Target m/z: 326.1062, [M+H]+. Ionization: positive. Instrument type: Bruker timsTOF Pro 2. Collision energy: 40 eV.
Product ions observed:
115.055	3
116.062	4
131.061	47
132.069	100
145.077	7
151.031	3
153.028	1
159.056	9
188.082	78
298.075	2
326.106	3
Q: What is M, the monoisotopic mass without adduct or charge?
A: 325.0982
Q: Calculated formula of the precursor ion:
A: C18H17ClN3O+
Q: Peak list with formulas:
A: 188.082 C10H10N3O+; 132.069 C8H8N2+; 131.061 C8H7N2+
Q: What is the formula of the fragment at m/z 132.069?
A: C8H8N2+
Q: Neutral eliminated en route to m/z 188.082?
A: C8H7Cl
Q: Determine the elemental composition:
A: C18H16ClN3O
Q: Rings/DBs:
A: 12
Q: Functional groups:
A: amide, benzene ring, pyridine, aryl chloride
Q: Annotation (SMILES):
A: O=C(Cc1c[nH]c2ncccc12)N1CCC1c1ccc(Cl)cc1
